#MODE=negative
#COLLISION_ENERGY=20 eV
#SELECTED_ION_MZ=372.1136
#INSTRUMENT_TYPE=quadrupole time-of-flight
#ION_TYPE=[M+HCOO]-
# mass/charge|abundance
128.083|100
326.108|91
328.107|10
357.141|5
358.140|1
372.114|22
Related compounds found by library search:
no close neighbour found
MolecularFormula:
C15H19ClFN3O2
What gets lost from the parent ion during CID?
CH2O2 (formic acid from the adduct) to 326.108
Rings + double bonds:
7
Elucidated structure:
O=C(NC1CCNC1)NC1CCOC1c1ccc(Cl)c(F)c1
